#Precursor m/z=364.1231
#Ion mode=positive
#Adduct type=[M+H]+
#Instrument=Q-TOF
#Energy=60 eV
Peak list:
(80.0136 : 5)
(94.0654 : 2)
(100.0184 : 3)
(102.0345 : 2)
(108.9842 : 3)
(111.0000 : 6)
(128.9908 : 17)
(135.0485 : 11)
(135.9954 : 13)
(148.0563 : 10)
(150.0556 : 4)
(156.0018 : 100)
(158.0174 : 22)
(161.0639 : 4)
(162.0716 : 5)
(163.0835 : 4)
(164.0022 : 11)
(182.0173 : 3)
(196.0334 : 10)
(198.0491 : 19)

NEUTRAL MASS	363.1150
FRAGMENTS	198.0491 C10H10ClFN+; 158.0174 C7H6ClFN+; 156.0018 C7H4ClFN+
FORMULA	C18H19ClFN3O2
RDBE	10
SMILES	O=C(NC1CCN(c2ccc(Cl)cc2F)C1)c1onc2c1CCCC2
